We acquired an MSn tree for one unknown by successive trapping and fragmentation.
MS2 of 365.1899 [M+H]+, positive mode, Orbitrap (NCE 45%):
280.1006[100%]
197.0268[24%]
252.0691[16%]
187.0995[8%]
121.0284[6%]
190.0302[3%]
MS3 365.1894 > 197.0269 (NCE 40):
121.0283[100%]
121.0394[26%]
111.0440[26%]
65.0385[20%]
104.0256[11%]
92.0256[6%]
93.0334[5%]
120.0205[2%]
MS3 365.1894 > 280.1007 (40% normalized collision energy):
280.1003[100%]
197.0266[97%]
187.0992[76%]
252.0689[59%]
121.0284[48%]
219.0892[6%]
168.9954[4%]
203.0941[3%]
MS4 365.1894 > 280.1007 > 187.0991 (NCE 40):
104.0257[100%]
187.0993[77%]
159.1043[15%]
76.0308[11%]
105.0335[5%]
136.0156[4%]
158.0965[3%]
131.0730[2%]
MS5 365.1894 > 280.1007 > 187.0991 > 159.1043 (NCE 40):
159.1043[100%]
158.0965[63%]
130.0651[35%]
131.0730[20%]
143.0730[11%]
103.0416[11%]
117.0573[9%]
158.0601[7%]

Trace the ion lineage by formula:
C19H29N2O3S+ -(C10H20N2)-> C9H9O3S+
C19H29N2O3S+ -(C5H11N)-> C14H18NO3S+ -(C2H5O2S)-> C12H13NO+ -(CO)-> C11H13N+
1. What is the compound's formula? C19H28N2O3S
2. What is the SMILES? CCS(=O)(=O)c1ccc(C(=O)N2CCCC2CN2CCCCC2)cc1
